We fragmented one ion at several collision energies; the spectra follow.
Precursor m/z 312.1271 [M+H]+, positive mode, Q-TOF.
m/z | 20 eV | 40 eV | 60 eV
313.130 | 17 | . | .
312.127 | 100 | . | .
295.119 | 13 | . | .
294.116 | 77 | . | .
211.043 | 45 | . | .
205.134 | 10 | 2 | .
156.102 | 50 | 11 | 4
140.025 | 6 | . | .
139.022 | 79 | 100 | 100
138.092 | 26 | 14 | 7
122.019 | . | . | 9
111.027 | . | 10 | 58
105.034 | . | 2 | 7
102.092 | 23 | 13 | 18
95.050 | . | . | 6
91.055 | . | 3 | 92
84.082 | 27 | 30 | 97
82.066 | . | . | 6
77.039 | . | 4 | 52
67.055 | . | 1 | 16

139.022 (C7H7OS+) becomes the base peak at high energy, while 312.127 (C15H22NO4S+) holds that role at low energy.
What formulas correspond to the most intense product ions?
294.116 C15H20NO3S+; 211.043 C10H11O3S+; 156.102 C8H14NO2+; 139.022 C7H7OS+; 138.092 C8H12NO+; 111.027 C6H7S+; 102.092 C5H12NO+; 91.055 C7H7+
Composition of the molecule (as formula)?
C15H21NO4S
Assigned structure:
Cc1ccc(S(=O)(=O)CCC(=O)N2CCC(O)CC2)cc1
